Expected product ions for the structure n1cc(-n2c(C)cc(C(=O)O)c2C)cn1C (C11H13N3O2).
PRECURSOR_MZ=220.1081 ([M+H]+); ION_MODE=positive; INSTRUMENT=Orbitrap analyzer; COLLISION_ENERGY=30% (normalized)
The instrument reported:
(176.1181,100) C10H14N3+
(96.0552,15)
(108.0552,12)
(161.0947,8) C9H11N3+
(69.0695,6)
(95.0600,5)
(202.0974,5) C11H12N3O+
(135.0914,4)
